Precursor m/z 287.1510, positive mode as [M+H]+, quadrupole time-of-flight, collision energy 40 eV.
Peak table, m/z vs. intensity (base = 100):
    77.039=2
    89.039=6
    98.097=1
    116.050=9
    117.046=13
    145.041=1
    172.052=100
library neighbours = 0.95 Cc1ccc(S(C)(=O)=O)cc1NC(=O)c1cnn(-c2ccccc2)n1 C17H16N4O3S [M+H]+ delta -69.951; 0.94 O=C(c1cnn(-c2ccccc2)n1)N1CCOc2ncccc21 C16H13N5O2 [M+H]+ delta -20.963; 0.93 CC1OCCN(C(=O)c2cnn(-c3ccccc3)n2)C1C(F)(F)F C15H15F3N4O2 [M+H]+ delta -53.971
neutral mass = 286.1430
candidate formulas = C15H18N4O2 (+2.6 ppm), C13H23N2O3P (-3.2 ppm), C15H26OS2 (+4.2 ppm), C9H20F2N4O4 (-5.4 ppm), C14H22O6 (+7.3 ppm); 22 CHNOPSFCl formulas within 10 ppm
formula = C15H18N4O2
precursor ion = C15H19N4O2+
fragments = 172.052 C9H6N3O+
smiles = CC1CN(C(=O)c2cnn(-c3ccccc3)n2)C(C)CO1
